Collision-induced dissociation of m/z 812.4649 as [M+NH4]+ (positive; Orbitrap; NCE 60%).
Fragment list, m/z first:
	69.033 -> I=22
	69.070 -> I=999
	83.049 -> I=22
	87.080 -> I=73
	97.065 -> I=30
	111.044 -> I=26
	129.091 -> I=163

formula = C38H66O17
smiles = O=C(OCC(O)C(O)C(O)C(O)CO)C(OC(=O)C(OC(=O)C(OC(=O)C(OC(=O)C(OC(C)=O)C(C)CC)C(C)CC)C(C)CC)C(C)CC)C(C)CC
